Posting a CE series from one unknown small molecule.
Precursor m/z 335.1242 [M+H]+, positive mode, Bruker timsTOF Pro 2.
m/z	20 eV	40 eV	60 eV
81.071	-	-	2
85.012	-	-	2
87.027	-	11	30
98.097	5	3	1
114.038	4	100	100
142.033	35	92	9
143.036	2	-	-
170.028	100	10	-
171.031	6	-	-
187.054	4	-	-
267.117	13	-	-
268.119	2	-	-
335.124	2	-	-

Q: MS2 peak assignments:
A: 267.117 C13H19N2O2S+
Q: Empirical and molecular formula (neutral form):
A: C14H20F2N2O3S
Q: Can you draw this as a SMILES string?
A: C1CC(OC(F)F)CCC1NC(=O)Cn1c(C)c(C)sc1=O
